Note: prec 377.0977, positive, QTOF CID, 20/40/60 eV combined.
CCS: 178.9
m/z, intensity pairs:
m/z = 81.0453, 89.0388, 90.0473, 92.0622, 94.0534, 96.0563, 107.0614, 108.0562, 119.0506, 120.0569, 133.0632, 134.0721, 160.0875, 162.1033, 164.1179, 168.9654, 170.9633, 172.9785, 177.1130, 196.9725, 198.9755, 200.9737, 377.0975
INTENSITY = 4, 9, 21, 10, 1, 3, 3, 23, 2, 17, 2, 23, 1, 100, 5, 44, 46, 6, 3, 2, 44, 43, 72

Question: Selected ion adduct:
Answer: [M+H]+
Question: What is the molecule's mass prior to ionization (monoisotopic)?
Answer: 376.0899
Question: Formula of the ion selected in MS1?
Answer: C17H22BrN4O+
Question: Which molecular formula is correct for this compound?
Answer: C17H21BrN4O
Question: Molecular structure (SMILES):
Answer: COc1ccc(Br)cc1CNC1CCCN(c2cccnn2)C1
